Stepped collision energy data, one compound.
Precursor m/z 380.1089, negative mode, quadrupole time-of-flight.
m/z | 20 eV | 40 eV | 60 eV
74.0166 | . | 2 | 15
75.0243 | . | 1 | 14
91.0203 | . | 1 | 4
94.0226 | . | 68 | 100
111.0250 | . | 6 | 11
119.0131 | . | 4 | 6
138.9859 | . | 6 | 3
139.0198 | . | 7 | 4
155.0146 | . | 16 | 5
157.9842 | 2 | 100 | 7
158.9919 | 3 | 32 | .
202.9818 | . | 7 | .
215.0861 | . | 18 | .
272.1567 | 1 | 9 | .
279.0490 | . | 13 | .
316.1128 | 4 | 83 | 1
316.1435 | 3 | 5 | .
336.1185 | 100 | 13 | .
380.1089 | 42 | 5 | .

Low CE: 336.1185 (C16H19FN3O2S-) most intense. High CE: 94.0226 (C6H3F-) most intense.
1. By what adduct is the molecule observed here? [M-H]-
2. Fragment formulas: 336.1185 C16H19FN3O2S-; 316.1128 C16H18N3O2S-; 158.9919 C6H4FO2S-; 111.0250 C6H4FO-; 94.0226 C6H3F-; 75.0243 C6H3-
3. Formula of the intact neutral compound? C17H20FN3O4S
4. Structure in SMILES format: CC(C)Cn1ncc(NS(=O)(=O)c2ccc(C(=O)O)c(F)c2)c1C1CC1
5. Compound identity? 4-{[5-cyclopropyl-1-(2-methylpropyl)-1H-pyrazol-4-yl]sulfamoyl}-2-fluorobenzoic acid
